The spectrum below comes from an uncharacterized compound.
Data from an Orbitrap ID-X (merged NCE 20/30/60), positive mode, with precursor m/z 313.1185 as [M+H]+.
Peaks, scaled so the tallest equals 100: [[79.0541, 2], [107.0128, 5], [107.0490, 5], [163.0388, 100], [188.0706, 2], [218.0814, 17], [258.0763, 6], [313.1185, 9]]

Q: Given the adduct [M+H]+, what is the neutral mass? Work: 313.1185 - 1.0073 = 312.1112 Da.
Within 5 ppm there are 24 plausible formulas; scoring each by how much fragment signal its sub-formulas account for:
C8H18FN6O4P +0.3 ppm, 97%
C17H16N2O4 +0.7 ppm, 100%
C14H17FN2O5 -3.0 ppm, 96%
C12H17ClN6O2 +3.4 ppm, 100%
Candidate C17H16N2O4 preferred (+0.7 ppm, RDBE 11); candidates such as C12H17ClN6O2 achieve the same coverage only with more heteroatom kinds.
Sub-formulas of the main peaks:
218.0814 C12H12NO3+, loss of C5H5NO
163.0388 C9H7O3+, loss of C8H10N2O
107.0490 C7H7O+, loss of C10H10N2O3
107.0128 C6H3O2+, loss of C11H14N2O2
Pretty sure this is 4-{[1-(2,3-dihydro-1,4-benzodioxine-5-carbonyl)azetidin-3-yl]oxy}pyridine, C17H16N2O4, SMILES O=C(c1cccc2c1OCCO2)N1CC(Oc2ccncc2)C1.
